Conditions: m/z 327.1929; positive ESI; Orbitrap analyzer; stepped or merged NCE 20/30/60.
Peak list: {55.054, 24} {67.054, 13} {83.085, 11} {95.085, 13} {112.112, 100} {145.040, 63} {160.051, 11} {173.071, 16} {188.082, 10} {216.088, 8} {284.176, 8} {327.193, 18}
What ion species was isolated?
[M+H]+
Which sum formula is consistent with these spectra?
C17H22N6O
Translate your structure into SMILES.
CCn1nnnc1-c1cccc(NC(=O)N2CCC(C3CC3)C2)c1
